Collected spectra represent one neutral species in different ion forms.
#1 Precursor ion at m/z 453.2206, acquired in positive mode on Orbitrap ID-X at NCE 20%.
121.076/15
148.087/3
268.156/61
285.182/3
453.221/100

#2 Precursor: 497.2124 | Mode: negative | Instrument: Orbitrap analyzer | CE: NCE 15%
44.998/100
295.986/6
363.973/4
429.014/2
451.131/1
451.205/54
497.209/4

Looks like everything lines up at 452.2133 from 453.2206 as [M+H]+; 452.2142 from 497.2124 as [M+HCOO]- neutral.
Formula	C24H26F2N6O
Fragments	from the [M+H]+ precursor, 285.182 C15H21N6+; 268.156 C15H18N5+; 121.076 C7H9N2+
Smiles	CC(NC(=O)CCc1ccc(F)c(F)c1)c1cncc(N2CCN(c3ccccn3)CC2)n1
